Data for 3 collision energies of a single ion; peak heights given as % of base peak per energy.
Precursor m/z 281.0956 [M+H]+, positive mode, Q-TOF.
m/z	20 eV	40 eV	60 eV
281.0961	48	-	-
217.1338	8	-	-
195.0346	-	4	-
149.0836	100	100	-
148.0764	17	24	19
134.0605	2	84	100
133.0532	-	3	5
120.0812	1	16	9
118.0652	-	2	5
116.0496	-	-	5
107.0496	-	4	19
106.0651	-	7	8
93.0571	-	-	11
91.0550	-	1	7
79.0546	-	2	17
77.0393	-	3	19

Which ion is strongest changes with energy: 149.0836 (C9H11NO+) at the low end, 134.0605 (C8H8NO+) at the high end.
Which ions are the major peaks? 149.0836 C9H11NO+, 148.0764 C9H10NO+, 134.0605 C8H8NO+, 120.0812 C8H10N+, 107.0496 C7H7O+, 93.0571 C6H7N+, 79.0546 C6H7+, 77.0393 C6H5+
Which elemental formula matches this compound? C13H16N2O3S
Connectivity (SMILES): Cc1ccc2c(c1)OCCN2S(=O)(=O)CCCC#N
Substance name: 4-[(7-methyl-3,4-dihydro-2H-1,4-benzoxazin-4-yl)sulfonyl]butanenitrile
